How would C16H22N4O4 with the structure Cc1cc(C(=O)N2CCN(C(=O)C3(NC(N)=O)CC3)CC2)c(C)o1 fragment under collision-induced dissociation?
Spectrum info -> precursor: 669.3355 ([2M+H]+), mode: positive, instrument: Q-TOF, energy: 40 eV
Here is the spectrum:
|m/z (Th)|I|Annotation|
|:-:|:-:|:-:|
|87.093|23|C4H11N2+|
|123.045|217|C7H7O2+|
|127.051|87|C5H7N2O2+|
|206.082|29|C11H12NO3+|
|209.129|1000|C11H17N2O2+|
|274.156|80|C15H20N3O2+|
|292.166|262|C15H22N3O3+|
|335.172|431|C16H23N4O4+|
